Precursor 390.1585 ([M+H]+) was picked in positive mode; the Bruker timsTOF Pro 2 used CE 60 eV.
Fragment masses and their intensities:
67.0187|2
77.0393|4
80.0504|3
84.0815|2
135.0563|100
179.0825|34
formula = C20H24ClN3O3
smiles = CC1Cc2c(C(=O)N3CCC(Oc4ccccc4Cl)CC3)n[nH]c2C(C)O1
